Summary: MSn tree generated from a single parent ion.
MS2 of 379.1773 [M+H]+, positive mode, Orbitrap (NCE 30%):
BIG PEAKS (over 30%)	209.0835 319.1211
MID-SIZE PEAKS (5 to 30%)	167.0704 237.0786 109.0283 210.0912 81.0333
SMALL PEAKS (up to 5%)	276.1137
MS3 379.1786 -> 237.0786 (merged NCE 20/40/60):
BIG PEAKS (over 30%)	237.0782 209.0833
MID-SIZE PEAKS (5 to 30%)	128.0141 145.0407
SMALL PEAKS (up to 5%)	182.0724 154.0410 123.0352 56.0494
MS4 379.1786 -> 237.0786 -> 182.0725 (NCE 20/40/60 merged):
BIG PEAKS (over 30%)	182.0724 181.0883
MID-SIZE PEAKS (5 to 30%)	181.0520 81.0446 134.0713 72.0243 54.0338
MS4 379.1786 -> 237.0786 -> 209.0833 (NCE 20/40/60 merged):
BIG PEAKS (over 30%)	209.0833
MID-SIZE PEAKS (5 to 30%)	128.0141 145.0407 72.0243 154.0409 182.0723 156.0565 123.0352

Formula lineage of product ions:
C18H24FN4O4+ -(C8H14O2)-> C10H10FN4O2+ -(C2HNO)-> C8H9FN3O+
C18H24FN4O4+ -(C8H14O2)-> C10H10FN4O2+ -(CO)-> C9H10FN4O+
Question: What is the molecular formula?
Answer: C18H23FN4O4
Question: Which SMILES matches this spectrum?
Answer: Cc1nc(N2CCN(C(=O)c3ccc(COC(C)C)o3)CC2)[nH]c(=O)c1F
